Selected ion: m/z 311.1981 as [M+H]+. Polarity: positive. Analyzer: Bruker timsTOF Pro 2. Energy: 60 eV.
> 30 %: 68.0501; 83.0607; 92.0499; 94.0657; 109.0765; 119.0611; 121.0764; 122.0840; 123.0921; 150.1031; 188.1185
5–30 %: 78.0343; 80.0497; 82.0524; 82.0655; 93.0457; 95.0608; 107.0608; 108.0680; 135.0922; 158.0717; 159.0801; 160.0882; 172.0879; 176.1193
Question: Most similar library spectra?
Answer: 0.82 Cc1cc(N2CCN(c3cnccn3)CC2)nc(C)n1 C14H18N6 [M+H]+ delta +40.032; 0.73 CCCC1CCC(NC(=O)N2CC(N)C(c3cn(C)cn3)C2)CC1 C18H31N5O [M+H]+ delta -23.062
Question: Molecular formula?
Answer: C17H22N6
Question: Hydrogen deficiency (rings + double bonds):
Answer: 10
Question: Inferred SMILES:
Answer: Cc1cc(N2CCN(c3ccnc(C4CC4)n3)CC2)nc(C)n1
